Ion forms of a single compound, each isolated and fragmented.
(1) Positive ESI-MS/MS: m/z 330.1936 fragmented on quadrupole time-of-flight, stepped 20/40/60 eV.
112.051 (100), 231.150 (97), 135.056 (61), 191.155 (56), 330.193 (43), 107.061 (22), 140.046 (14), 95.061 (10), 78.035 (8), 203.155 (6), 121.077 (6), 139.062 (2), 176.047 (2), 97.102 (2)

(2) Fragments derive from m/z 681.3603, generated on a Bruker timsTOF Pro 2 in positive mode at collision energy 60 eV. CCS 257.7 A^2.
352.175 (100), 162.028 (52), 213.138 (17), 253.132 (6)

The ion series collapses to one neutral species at 329.1863 from 330.1936 as [M+H]+; 329.1855 from 681.3603 as [2M+Na]+.
Formula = C17H23N5O2
Fragments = from the [M+H]+ precursor, 231.150 C14H19N2O+; 191.155 C12H19N2+; 135.056 C7H7N2O+; 112.051 C4H6N3O+; 107.061 C6H7N2+
Smiles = C(C(=O)N(CC1CCCCC1)c1ccccn1)n1ncn(C)c1=O
